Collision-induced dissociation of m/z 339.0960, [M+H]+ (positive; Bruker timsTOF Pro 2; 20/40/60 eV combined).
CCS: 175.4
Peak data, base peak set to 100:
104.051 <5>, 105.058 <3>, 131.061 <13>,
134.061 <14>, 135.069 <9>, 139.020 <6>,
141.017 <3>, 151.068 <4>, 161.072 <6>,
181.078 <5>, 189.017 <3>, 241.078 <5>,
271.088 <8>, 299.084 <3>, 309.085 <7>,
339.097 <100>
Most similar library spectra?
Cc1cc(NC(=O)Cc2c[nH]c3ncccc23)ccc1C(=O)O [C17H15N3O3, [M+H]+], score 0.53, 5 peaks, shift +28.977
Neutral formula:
C16H13F3N2O3
Assign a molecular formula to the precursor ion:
C16H14F3N2O3+
Main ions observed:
309.085 C15H12F3N2O2+; 299.084 C16H12FN2O3+; 271.088 C15H12FN2O2+
Which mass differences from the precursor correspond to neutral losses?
CH2O (formaldehyde) to 309.085
What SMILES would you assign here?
O=C(Nc1cnc2c(c1)COCC2)c1c(F)cccc1OC(F)F
